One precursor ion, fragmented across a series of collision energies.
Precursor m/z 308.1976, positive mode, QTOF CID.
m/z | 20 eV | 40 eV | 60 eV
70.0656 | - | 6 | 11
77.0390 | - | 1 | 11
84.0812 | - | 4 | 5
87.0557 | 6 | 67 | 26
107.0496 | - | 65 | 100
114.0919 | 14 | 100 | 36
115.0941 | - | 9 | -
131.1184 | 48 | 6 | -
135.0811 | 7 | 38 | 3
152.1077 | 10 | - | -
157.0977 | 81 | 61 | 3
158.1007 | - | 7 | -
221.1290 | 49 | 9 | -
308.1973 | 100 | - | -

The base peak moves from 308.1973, C16H26N3O3+, at the lowest energy to 107.0496, C7H7O+, at the highest.
ADDUCT	[M+H]+
FRAGMENTS	221.1290 C12H17N2O2+, 157.0977 C7H13N2O2+, 152.1077 C9H14NO+, 135.0811 C9H11O+, 131.1184 C6H15N2O+, 114.0919 C6H12NO+, 107.0496 C7H7O+, 87.0557 C3H7N2O+
FORMULA	C16H25N3O3
SMILES	CC(Cc1ccc(O)cc1)NC(=O)NCCN1CCOCC1
